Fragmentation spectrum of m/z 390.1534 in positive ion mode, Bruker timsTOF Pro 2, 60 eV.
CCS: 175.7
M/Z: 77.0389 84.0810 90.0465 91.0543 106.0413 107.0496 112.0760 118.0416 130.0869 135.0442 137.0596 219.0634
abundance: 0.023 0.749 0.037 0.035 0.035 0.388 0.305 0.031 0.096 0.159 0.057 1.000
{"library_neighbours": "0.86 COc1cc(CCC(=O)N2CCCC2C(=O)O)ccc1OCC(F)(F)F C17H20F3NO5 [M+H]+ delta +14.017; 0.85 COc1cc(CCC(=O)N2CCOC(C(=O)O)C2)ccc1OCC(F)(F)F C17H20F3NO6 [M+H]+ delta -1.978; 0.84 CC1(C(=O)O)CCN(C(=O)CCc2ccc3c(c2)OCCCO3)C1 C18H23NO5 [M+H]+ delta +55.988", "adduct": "[M+H]+", "candidate_formulas": "C18H29Cl2N3S (+0.5 ppm), C18H22F3NO5 (+2.9 ppm), C18H23ClF3N3O (-5.3 ppm), C14H25F2NO9 (-9.3 ppm); 108 CHNOPSFCl formulas within 10 ppm", "formula": "C18H22F3NO5", "smiles": "COc1cc(CCC(=O)N2CCCC(C(=O)O)C2)ccc1OCC(F)(F)F", "name": "1-{3-[3-methoxy-4-(2,2,2-trifluoroethoxy)phenyl]propanoyl}piperidine-3-carboxylic acid"}
